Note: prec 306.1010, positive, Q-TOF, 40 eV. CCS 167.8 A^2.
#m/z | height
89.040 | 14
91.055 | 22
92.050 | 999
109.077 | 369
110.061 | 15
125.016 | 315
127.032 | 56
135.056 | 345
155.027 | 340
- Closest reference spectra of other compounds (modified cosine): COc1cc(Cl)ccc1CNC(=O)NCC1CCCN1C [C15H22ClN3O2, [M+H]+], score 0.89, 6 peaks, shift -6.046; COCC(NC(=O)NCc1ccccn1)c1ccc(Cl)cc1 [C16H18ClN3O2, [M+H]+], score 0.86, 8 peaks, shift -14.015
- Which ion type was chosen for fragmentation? [M+H]+
- From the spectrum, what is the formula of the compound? C15H16ClN3O2
- functional_groups: methoxy; urea; benzene ring; pyridine; aryl chloride
- Name: 3-[(2-chloro-6-methoxyphenyl)methyl]-1-[(pyridin-2-yl)methyl]urea
- Output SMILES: COc1cccc(Cl)c1CNC(=O)NCc1ccccn1
